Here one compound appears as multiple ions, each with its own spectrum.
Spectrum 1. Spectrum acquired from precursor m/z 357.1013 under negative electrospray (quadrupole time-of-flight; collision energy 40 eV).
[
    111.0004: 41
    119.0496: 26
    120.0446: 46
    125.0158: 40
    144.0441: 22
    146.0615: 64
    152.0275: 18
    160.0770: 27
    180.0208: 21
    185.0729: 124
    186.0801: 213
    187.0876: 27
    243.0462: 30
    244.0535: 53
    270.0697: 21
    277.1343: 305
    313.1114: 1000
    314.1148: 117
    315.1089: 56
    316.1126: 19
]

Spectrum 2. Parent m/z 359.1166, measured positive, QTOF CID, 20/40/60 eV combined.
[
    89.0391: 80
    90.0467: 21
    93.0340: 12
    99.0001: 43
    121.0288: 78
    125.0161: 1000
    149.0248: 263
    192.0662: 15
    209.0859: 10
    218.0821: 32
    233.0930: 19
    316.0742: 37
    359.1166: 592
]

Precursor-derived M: 358.1086 from 357.1013 as [M-H]-; 358.1093 from 359.1166 as [M+H]+.
Elemental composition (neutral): C19H19ClN2O3
Determine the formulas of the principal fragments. from the [M-H]- precursor, 313.1114 C18H18ClN2O-; 277.1343 C18H17N2O-; 186.0801 C11H10N2O-; 185.0729 C11H9N2O-; 146.0615 C9H8NO-
Which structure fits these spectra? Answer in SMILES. O=C(O)c1ccc(C(=O)N2CCN(Cc3ccccc3Cl)CC2)cc1
